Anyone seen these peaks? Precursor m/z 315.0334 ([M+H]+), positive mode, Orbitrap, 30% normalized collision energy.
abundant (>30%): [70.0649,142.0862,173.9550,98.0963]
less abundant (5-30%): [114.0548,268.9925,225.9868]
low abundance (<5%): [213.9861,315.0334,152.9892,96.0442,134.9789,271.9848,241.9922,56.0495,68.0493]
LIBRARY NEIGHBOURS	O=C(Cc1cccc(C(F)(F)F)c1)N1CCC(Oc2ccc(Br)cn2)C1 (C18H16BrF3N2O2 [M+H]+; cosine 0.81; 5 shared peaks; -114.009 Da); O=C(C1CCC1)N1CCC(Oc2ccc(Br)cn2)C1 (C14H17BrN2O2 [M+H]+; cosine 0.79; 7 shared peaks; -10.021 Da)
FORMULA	C12H15BrN2O3
SMILES	C(=O)(OCC)N1CCC(Oc2ccc(Br)cn2)C1
